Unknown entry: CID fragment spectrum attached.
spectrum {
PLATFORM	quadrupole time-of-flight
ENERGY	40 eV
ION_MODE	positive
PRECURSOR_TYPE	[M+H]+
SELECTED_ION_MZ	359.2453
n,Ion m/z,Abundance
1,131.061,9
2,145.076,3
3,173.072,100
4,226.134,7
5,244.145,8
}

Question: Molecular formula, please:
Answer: C20H30N4O2
Question: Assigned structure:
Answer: CC1CN(C(C)(C)CNC(=O)CCc2nc3ccccc3[nH]2)CC(C)O1
Question: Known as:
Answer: 3-(1H-1,3-benzodiazol-2-yl)-N-[2-(2,6-dimethylmorpholin-4-yl)-2-methylpropyl]propanamide
